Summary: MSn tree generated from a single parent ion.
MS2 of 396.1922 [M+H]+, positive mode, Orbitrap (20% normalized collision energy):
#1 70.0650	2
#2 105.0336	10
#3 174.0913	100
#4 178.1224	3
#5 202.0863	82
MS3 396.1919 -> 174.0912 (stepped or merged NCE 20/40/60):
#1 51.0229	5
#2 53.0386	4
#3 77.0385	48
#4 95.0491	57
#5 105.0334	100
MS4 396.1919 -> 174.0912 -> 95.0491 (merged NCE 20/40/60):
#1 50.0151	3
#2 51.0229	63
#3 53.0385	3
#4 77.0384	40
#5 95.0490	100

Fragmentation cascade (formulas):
C22H26N3O4+ -(C11H14N2O3)-> C11H12NO+ -(C5H5N)-> C6H7O+
Based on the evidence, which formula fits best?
C22H25N3O4
Structure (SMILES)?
c1ccc(C(=O)N2CCCC2C(=O)NC2CCN(C(=O)c3ccoc3)CC2)cc1
